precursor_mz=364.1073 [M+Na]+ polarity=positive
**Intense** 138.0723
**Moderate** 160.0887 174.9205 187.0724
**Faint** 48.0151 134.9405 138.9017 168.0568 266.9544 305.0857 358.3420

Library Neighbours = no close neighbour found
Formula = C18H16FN3O3
Precursor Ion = C18H16FN3NaO3+
Fragments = 138.0723 C8H9FN+
Smiles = Cc1cc(NCc2noc(C3COc4ccccc4O3)n2)ccc1F
Instrument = Bruker timsTOF Pro 2
Collision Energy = 40 eV
Ccs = 240.8
